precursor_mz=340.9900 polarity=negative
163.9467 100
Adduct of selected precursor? [M-H]-. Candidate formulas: C14H9Cl2FN2O3 (-0.4 ppm), C9H8F2N2O8S (+1.0 ppm), C20H6O4S (-4.1 ppm), C10H9F3N2O4S2 (+5.0 ppm); 63 CHNOPSFCl formulas within 5 ppm. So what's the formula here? C14H9Cl2FN2O3. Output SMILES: COC(=O)c1cccc(NC(=O)c2cc(F)c(Cl)nc2Cl)c1. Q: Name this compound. methyl3-{[(2,6-dichloro-5-fluoro-3-pyridinyl)carbonyl]amino}benzoate. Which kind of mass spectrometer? Orbitrap ID-X. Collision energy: NCE 60.
